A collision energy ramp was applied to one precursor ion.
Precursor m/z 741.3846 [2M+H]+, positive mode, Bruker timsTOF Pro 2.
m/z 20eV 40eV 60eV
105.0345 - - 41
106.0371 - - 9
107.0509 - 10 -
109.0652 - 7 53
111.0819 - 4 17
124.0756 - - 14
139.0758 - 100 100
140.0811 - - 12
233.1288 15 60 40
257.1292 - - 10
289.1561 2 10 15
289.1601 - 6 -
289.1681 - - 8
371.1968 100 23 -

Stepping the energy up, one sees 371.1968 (C21H27N2O4+) lose its lead to 139.0758 (C8H11O2+).
Give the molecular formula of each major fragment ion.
371.1968 C21H27N2O4+, 289.1561 C16H21N2O3+, 233.1288 C13H17N2O2+, 139.0758 C8H11O2+, 124.0756 C7H10NO+, 111.0819 C7H11O+, 109.0652 C7H9O+, 105.0345 C7H5O+
Molecular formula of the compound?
C21H26N2O4
Report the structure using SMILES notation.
COCC(NC(=O)C1CCN(C(=O)c2ccccc2)CC1)c1ccc(C)o1
